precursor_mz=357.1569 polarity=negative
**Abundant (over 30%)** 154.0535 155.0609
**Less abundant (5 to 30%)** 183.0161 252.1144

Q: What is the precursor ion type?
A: [M+HCOO]-
Q: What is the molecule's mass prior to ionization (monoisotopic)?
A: 312.1586
Q: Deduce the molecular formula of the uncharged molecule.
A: C17H20N4O2
Q: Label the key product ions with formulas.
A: 252.1144 C15H14N3O-; 155.0609 C10H7N2-; 154.0535 C10H6N2-
Q: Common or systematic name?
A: 2-{1-[(1-cyanoindolizin-2-yl)methyl]-3-hydroxypiperidin-3-yl}acetamide
Q: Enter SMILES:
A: N#Cc1c(CN2CCCC(O)(CC(N)=O)C2)cn2ccccc12
Q: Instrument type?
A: Bruker timsTOF Pro 2
Q: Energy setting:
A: 60 eV
Q: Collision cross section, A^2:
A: 196.1
